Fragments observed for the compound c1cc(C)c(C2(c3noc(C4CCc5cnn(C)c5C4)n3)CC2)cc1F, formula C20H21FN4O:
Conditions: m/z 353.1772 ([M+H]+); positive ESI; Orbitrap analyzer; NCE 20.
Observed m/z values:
strong (>30%): 135.0913 353.1770
medium (5-30%): 163.0863 191.0975
weak (<5%): 224.0743
